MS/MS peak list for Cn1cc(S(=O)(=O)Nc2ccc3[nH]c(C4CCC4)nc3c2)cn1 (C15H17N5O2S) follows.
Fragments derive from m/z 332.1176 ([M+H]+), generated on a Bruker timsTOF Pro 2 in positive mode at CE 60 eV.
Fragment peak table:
dominant (> 30 %): [159.0796	132.0687 [C8H8N2+]]
intermediate (5–30 %): [158.0718 [C9H8N3+]	79.0418]
minor (≤ 5 %): [106.0526	105.0450	131.0610 [C8H7N2+]]
Collision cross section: 185.9
